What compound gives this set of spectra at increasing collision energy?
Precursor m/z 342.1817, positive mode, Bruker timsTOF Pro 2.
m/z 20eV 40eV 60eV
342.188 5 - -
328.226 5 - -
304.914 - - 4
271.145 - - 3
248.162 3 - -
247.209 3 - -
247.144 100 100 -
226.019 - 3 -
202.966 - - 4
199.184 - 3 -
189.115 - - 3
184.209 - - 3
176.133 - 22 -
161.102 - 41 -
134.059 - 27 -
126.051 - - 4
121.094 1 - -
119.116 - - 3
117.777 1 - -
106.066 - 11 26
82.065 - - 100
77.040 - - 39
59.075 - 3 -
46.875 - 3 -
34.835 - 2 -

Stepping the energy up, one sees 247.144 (C14H19N2O2+) lose its lead to 82.065 (C5H8N+).
Adduct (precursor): [M+H]+. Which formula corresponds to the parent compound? C19H23N3O3. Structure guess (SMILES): COC1CC(COc2cccnc2)N(C(=O)Cc2ccncc2C)C1.
